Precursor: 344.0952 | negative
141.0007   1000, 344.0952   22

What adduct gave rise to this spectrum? [M-H]-. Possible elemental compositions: C10H15N7O7 (-2.4 ppm), C18H19NO4S (-2.9 ppm), C15H21Cl2N3O2 (+4.0 ppm); 39 CHNOPSFCl formulas within 5 ppm. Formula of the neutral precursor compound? C18H19NO4S. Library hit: N-(3-acetylphenyl)-4-(benzenesulfonyl)butanamide. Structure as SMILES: c1(C(C)=O)cccc(NC(=O)CCCS(=O)(=O)c2ccccc2)c1. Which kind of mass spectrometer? Orbitrap ID-X. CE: NCE 20.
